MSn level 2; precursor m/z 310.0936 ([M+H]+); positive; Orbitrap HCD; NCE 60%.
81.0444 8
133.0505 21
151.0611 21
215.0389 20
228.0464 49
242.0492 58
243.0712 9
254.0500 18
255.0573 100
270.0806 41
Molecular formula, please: C13H13F2N5S
Assign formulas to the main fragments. 270.0806 C13H12N5S+; 255.0573 C12H9N5S+; 242.0492 C11H8N5S+; 228.0464 C11H8N4S+; 215.0389 C10H7N4S+
Name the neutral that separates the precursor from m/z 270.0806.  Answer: F2H2
Annotated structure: n1cnc(Nc2cnn(C)c2C(F)F)c2cc(CC)sc12
